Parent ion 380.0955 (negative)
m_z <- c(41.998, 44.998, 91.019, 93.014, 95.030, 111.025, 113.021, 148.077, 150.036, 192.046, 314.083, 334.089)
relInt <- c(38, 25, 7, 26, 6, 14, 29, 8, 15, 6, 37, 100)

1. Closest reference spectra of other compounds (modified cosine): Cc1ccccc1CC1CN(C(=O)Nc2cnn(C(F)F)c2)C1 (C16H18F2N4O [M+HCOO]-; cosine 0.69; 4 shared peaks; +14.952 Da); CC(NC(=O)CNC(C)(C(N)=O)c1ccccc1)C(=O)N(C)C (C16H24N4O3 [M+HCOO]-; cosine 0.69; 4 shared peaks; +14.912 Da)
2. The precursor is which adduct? [M+HCOO]-
3. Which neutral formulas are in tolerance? C10H15F2N7O2S (-0.9 ppm), C17H15F2NO4 (+1.1 ppm), C12H25Cl2FNO2P (-3.3 ppm); 34 CHNOPSFCl formulas within 5 ppm
4. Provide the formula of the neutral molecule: C17H15F2NO4
5. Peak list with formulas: 334.089 C17H14F2NO4-, 314.083 C17H13FNO4-, 41.998 CNO-
6. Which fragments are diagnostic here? 41.998 = cyanate
7. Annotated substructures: amide; alcohol; benzene ring; aryl fluoride
8. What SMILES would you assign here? O=C(NCC(C)(O)c1ccc2c(c1)OCO2)c1ccc(F)cc1F
9. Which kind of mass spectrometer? Orbitrap ID-X, MSn scans merged into one pseudo-MS2
10. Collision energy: merged NCE 15/20/40/60
